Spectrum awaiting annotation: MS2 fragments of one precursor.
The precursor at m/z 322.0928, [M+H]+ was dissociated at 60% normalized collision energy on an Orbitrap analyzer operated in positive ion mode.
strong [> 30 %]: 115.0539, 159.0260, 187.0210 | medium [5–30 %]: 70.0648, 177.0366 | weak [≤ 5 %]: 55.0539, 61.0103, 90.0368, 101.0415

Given [M+H]+, one obtains M = 322.0928 - 1.0073 = 321.0855 Da.
Against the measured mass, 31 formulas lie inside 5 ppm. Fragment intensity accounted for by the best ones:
C16H19NO2S2 -0.6 ppm, 100%
C7H21FN5O2PS2 -1.0 ppm, 100%
C9H16FN7OS2 +4.2 ppm, 100%
Parsimony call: C16H19NO2S2 (-0.6 ppm, RDBE 8) beats C9H16FN7OS2, which covers the fragments equally but needs more heteroatom kinds.
Formulas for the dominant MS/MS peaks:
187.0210 C11H7OS+, loss of C5H13NOS
159.0260 C10H7S+, loss of C6H13NO2S
70.0648 C4H8N+, loss of C12H12O2S2
61.0103 C2H5S+, loss of C14H15NO2S
Substructures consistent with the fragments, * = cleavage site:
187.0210 *C(=O)c1ccc(-c2ccsc2)cc1
159.0260 *c1ccc(-c2ccsc2)cc1
Taken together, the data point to CSCCC(O)CNC(=O)c1ccc(-c2ccsc2)cc1 (C16H19NO2S2).
